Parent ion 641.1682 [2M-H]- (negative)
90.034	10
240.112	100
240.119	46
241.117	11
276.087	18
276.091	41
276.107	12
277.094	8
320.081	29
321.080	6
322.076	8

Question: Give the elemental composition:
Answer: C15H16ClN3O3
Question: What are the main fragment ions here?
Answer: 320.081 C15H15ClN3O3-, 276.091 C14H15ClN3O-, 90.034 C6H4N-
Question: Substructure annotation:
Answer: carboxylic acid, amide, benzene ring, pyrazole, aryl chloride
Question: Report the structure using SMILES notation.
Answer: CCn1nc(C)c(C(=O)Nc2cc(Cl)cc(C(=O)O)c2)c1C
Question: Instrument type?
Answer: Bruker timsTOF Pro 2
Question: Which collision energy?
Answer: 60 eV
Question: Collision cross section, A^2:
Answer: 251.6
